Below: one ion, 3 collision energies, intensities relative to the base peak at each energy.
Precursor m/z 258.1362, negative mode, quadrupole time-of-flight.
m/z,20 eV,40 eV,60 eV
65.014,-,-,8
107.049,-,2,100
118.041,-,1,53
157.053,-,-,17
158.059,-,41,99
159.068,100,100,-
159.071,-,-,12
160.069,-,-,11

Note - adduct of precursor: [M-H]-
Formula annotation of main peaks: 159.068 C8H7N4-, 157.053 C8H5N4-, 118.041 C6H4N3-
Anyone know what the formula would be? C13H17N5O
Give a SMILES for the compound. CC(C)CNC(=O)Nc1ccc(-n2cccn2)nc1
